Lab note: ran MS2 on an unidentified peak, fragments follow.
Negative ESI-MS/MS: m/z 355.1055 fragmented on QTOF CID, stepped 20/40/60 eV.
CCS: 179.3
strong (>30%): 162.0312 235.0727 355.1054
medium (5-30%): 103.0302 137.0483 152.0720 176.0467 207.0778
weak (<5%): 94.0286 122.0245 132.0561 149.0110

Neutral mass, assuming [M-H]-: 355.1055 + 1.0073 = 356.1128 Da.
Even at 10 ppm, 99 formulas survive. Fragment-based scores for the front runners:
C10H16N10O3S +0.1 ppm, 100%
C14H17FN4O6 -1.2 ppm, 100%
C10H13F5N8O -1.3 ppm, 100%
C17H16N4O5 +2.0 ppm, 100%
C15H21N2O6P -2.7 ppm, 100%
Fragment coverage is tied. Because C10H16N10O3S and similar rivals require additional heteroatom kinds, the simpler C17H16N4O5 is chosen (+2.0 ppm; RDBE 12).
Fragment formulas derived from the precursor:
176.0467 C8H6N3O2-, loss of C9H9NO3
162.0312 C7H4N3O2-, loss of C10H11NO3
152.0720 C8H10NO2-, loss of C9H5N3O3
What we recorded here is N-(3,5-dimethoxyphenyl)-2-[5-oxo-3-(pyridin-2-yl)-4,5-dihydro-1,2,4-oxadiazol-4-yl]acetamide, with formula C17H16N4O5 and SMILES COc1cc(NC(=O)Cn2c(-c3ccccn3)noc2=O)cc(OC)c1.
